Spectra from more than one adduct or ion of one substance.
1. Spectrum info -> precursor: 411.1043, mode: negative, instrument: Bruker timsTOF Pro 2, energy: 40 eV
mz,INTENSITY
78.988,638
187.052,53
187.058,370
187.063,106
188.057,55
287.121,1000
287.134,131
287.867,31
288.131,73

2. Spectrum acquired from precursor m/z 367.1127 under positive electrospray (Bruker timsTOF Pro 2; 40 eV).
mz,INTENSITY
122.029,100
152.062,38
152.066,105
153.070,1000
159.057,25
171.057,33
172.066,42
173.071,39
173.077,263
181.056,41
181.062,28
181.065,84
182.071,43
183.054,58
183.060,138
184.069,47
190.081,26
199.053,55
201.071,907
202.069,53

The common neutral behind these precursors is 366.1061 from 411.1043 as [M+HCOO]-; 366.1054 from 367.1127 as [M+H]+.
1. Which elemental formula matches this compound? C17H19FN2O4S
2. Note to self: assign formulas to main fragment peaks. from the [M+HCOO]- precursor, 287.121 C16H16FN2O2-, 78.988 CH3O2S-
3. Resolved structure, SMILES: CN(CC(=O)NCc1ccc(Oc2ccc(F)cc2)cc1)S(C)(=O)=O
